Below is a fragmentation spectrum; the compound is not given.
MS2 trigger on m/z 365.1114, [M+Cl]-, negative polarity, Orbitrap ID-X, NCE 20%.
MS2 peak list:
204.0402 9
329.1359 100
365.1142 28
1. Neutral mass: 330.1416
2. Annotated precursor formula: C13H17ClF3N6O-
3. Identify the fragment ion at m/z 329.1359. C13H16F3N6O-
4. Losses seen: ClH (hydrogen chloride) to 329.1359
5. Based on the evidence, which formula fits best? C13H17F3N6O
6. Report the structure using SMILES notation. CCc1nn(C)cc1NC(=O)NCc1cc(C(F)(F)F)nn1C
7. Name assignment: 3-(3-ethyl-1-methyl-1H-pyrazol-4-yl)-1-{[1-methyl-3-(trifluoromethyl)-1H-pyrazol-5-yl]methyl}urea
